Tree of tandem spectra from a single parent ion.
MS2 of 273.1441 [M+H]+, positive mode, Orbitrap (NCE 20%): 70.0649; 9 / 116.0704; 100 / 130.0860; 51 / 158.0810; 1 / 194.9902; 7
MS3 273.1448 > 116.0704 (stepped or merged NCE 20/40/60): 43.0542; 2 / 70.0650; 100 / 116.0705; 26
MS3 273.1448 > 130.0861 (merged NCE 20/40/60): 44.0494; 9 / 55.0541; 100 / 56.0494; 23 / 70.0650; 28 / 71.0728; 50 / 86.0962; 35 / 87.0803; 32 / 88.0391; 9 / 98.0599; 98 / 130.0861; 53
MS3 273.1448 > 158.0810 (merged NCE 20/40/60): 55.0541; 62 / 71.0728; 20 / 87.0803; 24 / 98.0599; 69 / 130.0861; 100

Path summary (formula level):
C12H21N2O5+ -(C7H11NO3)-> C5H10NO2+
C12H21N2O5+ -(C6H9NO3)-> C6H12NO2+
C12H21N2O5+ -(C5H9NO2)-> C7H12NO3+
formula	C12H20N2O5
smiles	COC(=O)NC(C(=O)N1CCCC1C(=O)O)C(C)C
